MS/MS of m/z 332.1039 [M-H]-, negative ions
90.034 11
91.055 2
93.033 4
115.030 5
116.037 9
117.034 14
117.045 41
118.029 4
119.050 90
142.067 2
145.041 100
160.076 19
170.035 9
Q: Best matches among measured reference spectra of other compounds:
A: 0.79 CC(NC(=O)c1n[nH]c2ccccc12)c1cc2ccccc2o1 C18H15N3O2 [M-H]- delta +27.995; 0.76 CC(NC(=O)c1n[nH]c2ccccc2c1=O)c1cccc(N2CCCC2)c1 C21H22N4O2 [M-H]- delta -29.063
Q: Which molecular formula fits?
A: C19H15N3O3
Q: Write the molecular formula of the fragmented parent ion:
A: C19H14N3O3-
Q: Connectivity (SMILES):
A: c12ccccc1oc(C(C)NC(=O)c1n[nH]c3ccccc3c1=O)c2
Q: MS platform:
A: Bruker timsTOF Pro 2
Q: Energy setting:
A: 60 eV
Q: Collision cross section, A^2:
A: 195.5
